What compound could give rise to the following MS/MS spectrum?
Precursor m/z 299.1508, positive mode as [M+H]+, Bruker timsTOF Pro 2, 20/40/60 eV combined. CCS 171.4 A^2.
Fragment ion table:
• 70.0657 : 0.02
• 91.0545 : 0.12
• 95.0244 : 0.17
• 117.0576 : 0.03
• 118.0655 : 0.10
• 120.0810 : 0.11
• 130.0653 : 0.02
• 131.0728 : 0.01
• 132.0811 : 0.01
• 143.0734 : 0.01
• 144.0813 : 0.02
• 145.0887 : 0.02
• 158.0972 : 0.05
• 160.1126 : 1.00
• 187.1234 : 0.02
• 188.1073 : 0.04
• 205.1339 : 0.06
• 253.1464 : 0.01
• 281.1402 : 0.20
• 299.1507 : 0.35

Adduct [M+H]+ -> M = 299.1508 - 1.0073 = 298.1435 Da
Mass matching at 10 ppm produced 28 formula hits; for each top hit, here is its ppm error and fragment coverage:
C16H18N4O2 +1.8 ppm, 99%
C13H19FN4O3 -2.0 ppm, 90%
C14H23N2O3P -3.7 ppm, 90%
C9H15FN10O +7.0 ppm, 87%
C13H22N4O2S -9.5 ppm, 89%
The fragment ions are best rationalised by C16H18N4O2 (delta +1.8 ppm, RDBE 10).
Product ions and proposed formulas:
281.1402 C16H17N4O+, loss of water (H2O)
205.1339 C12H17N2O+, loss of C4H2N2O
160.1126 C11H14N+, loss of C5H5N3O2
120.0810 C8H10N+, loss of C8H9N3O2
118.0655 C8H8N+, loss of C8H11N3O2
95.0244 C4H3N2O+, loss of C12H16N2O
91.0545 C7H7+, loss of C9H12N4O2
The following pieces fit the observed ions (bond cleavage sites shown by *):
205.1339 *NC1CCCN(c2ccc(C)cc2)C1=O
120.0810 *CN(*)c1ccc(C)cc1
118.0655 *CN(*)c1ccc(C)cc1
95.0244 *C(=O)c1cc[nH]n1
The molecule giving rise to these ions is Cc1ccc(N2CCCC(NC(=O)c3cc[nH]n3)C2=O)cc1 (C16H18N4O2).
